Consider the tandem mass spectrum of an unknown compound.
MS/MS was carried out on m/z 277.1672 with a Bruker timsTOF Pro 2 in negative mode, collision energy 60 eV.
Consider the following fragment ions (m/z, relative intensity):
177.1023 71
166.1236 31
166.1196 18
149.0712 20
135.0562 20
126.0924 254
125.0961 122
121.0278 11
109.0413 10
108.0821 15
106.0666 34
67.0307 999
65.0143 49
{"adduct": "[M-H]-", "formula": "C14H22N4O2", "smiles": "CC(Cn1cccn1)(NC(=O)C1CCCCC1)C(N)=O"}
